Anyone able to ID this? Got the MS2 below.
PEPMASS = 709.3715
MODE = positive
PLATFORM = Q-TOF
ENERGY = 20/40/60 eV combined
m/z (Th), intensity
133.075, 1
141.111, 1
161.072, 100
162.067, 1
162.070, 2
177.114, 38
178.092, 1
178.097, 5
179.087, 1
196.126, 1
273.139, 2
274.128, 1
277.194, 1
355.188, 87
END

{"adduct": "[2M+H]+", "formula": "C18H22N6O2", "smiles": "Cn1cc(C2NC(=O)CCC2NC(=O)c2ccc(NC3CC3)nc2)cn1"}
